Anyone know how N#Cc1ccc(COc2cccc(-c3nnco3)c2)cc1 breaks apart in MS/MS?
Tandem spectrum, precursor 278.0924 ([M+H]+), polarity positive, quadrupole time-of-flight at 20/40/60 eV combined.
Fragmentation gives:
[[63.0231, 2%]  [79.0416, 2%]  [89.0386, 22%]  [91.0418, 3%]  [92.0257, 40%]  [105.0445, 3%]  [116.0498, 100%]  [120.0208, 6%]  [134.0479, 52%]  [152.0622, 3%]  [153.0702, 6%]  [162.0430, 42%]  [180.0813, 8%]  [190.0653, 4%]  [236.0708, 18%]  [278.0928, 86%]]
CCS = 170.2
